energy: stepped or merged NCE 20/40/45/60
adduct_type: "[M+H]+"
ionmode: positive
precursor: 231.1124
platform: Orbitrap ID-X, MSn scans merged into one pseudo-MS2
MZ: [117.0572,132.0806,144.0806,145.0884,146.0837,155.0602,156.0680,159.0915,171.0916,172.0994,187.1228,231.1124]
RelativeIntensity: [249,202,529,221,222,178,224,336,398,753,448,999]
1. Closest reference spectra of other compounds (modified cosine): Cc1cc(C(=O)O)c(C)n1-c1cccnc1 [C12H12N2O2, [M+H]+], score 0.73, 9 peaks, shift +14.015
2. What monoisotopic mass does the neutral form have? 230.1055
3. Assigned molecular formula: C13H14N2O2
4. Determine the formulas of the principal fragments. 187.1228 C12H15N2+, 172.0994 C11H12N2+, 171.0916 C11H11N2+
5. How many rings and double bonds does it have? 8
6. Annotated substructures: carboxylic acid; benzene ring; pyrazole
7. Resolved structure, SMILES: CCc1c(C(=O)O)cnn1-c1ccc(C)cc1
